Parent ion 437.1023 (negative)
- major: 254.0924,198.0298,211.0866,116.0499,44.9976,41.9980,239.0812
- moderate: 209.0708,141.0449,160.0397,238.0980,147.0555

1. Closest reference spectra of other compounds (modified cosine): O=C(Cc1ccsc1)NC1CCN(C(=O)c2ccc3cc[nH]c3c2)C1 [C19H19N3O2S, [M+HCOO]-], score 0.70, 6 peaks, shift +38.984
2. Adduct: [M+HCOO]-
3. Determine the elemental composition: C21H17ClN4O2
4. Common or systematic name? 4-{2-[3-(3-CHLOROPHENYL)-1,2,4-OXADIAZOL-5-YL]PYRROLIDINE-1-CARBONYL}-1H-INDOLE
5. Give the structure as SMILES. Clc1cccc(-c2noc(C3CCCN3C(=O)c3cccc4[nH]ccc34)n2)c1
6. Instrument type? Orbitrap ID-X
7. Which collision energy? NCE 60
